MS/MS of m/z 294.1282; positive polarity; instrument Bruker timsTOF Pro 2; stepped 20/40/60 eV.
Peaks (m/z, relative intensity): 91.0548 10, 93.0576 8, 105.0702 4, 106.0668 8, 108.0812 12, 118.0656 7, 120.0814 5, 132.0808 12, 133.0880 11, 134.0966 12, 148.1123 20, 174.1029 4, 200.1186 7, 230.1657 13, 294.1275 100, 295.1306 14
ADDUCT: [M+H]+
FRAGMENTS: 148.1123 C10H14N+, 134.0966 C9H12N+, 133.0880 C9H11N+, 132.0808 C9H10N+, 93.0576 C6H7N+
FORMULA: C14H19N3O2S
GROUPS: aniline nitrogen, sulfonamide, benzene ring, pyrazole
SMILES: Cn1nccc1S(=O)(=O)Nc1ccc(C(C)(C)C)cc1
